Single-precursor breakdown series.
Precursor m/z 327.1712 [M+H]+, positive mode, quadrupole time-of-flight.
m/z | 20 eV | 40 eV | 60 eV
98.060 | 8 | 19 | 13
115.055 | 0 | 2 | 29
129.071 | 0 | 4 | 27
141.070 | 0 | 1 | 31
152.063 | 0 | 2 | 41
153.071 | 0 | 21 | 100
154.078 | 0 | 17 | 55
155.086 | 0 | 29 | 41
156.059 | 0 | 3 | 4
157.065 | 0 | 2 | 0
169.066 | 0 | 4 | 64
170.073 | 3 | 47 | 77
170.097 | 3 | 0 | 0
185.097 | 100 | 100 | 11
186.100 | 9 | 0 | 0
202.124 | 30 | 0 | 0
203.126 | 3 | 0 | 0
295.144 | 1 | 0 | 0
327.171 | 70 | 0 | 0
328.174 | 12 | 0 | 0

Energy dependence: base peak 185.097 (C13H13O+) at low CE -> 153.071 (C12H9+) at high CE.
Suggest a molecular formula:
C19H22N2O3
Please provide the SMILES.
COc1ccc2ccccc2c1CCNC(=O)C1CCCC(=O)N1
